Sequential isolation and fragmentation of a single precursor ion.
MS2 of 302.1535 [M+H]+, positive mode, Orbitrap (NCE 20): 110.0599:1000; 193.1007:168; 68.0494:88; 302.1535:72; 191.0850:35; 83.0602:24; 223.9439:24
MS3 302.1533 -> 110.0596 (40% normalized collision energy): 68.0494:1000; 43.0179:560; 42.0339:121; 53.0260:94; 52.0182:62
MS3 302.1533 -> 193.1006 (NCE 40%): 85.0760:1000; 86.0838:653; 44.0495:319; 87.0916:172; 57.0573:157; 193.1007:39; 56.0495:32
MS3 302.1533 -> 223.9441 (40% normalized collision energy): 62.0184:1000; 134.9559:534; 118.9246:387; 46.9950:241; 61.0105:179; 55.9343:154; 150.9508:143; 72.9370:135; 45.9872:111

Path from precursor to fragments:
C13H24N3O3S+ -(C7H16N2O2S)-> C6H8NO+
C13H24N3O3S+ -(C6H7NO)-> C7H17N2O2S+
1. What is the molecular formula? C13H23N3O3S
2. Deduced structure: CCCS(=O)(=O)N1CCN(Cc2c(C)noc2C)CC1
